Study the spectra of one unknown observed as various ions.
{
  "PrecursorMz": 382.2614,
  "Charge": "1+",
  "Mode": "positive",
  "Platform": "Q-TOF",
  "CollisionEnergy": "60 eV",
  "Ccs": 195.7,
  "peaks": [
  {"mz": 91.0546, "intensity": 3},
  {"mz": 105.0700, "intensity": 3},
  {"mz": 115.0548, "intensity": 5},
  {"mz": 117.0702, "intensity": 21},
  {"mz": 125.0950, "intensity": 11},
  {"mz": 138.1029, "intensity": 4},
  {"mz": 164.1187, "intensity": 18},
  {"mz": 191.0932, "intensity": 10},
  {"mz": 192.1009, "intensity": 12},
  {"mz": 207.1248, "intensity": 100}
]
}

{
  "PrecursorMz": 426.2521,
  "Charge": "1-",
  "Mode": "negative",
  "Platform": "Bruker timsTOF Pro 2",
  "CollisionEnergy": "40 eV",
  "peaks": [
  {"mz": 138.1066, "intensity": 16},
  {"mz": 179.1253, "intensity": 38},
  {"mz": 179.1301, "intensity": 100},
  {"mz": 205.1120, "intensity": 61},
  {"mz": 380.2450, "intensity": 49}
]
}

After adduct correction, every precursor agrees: 381.2541 from 382.2614 as [M+H]+, 381.2539 from 426.2521 as [M+HCOO]-.
Top-ranked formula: C22H31N5O. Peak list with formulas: from the [M+H]+ precursor, 207.1248 C10H15N4O+; 192.1009 C9H12N4O+; 191.0932 C9H11N4O+; 164.1187 C9H14N3+; 117.0702 C9H9+. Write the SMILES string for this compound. CC(C)c1nc2n(n1)CC(NC(=O)N1CCc3ccccc3C(C)(C)C1)CC2.
